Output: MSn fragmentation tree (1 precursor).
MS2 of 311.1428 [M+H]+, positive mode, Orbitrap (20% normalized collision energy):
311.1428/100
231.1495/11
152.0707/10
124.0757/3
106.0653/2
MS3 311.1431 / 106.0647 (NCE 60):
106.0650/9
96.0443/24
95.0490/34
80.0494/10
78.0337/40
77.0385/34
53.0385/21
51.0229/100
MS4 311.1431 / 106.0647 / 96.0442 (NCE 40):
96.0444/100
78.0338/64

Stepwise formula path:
C15H23N2O3S+, minus C8H15NO3S gives C7H8N+
{"formula": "C15H22N2O3S", "smiles": "CCc1cccnc1C(=O)N1CCCC(S(C)(=O)=O)CC1"}
